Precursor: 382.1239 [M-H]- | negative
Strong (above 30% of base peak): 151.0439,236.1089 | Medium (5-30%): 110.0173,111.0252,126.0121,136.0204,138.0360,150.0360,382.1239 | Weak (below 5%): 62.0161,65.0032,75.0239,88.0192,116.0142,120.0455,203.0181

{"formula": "C17H22FN3O4S", "precursor_ion": "C17H21FN3O4S-", "fragments": "203.0181 C8H8FO3S-, 111.0252 C6H4FO-, 110.0173 C6H3FO-", "rdbe": "8", "smiles": "CCOc1ccc(S(=O)(=O)Nc2cnn(CC3CCOCC3)c2)cc1F", "instrument": "Orbitrap ID-X, MSn scans merged into one pseudo-MS2", "collision_energy": "NCE 20/40/45/60 merged"}
